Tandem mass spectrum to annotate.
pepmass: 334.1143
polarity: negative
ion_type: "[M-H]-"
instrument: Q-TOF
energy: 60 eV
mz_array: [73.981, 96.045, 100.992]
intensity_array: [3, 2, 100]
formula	C14H20ClF2N3O2
smiles	CCC(F)(F)CC(=O)NC1CC(Cn2cc(Cl)cn2)CC1O
name	rac-N-[(1R,2R)-4-[(4-chloro-1H-pyrazol-1-yl)methyl]-2-hydroxycyclopentyl]-3,3-difluoropentanamide
